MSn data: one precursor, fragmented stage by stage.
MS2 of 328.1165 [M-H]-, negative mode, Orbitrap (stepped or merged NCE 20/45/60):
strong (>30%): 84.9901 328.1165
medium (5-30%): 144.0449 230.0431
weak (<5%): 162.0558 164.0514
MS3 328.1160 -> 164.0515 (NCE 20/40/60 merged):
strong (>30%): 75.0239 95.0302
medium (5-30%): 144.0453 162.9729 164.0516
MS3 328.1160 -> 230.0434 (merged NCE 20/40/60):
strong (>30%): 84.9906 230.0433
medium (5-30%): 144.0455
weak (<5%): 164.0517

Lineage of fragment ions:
C16H17F3NO3- -(C6H10O)-> C10H7F3NO2-
{"formula": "C16H18F3NO3", "smiles": "O=C(NC1CCC12CCOCC2)c1cccc(OC(F)(F)F)c1"}
